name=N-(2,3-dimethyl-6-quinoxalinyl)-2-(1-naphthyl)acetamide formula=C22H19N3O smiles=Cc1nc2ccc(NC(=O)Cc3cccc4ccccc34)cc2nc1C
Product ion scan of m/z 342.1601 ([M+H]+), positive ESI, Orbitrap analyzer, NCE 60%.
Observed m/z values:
Dominant (>30%): 174.1026 [C10H12N3+]. Intermediate (5-30%): 133.0759, 141.0698 [C11H9+], 175.0866, 200.0818 [C11H10N3O+].
